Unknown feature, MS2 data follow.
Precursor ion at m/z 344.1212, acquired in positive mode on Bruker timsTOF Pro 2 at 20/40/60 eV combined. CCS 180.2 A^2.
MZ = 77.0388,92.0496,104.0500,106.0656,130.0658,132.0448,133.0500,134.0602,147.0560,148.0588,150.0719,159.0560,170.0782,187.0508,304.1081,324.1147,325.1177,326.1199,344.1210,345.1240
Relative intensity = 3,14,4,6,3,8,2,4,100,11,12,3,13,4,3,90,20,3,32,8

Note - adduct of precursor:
[M+H]+
Monoisotopic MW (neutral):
343.1132
Fragmentation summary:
324.1147 C18H15FN3O2+; 187.0508 C10H7N2O2+; 170.0782 C9H10F2N+; 134.0602 C8H8NO+; 132.0448 C8H6NO+; 106.0656 C7H8N+; 104.0500 C7H6N+; 92.0496 C6H6N+
Best-fit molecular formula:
C18H15F2N3O2
Putative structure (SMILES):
CC(F)(F)c1cccc(NC(=O)Cn2ncc(=O)c3ccccc32)c1
Name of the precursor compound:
N-[3-(1,1-difluoroethyl)phenyl]-2-(4-oxo-1,4-dihydrocinnolin-1-yl)acetamide
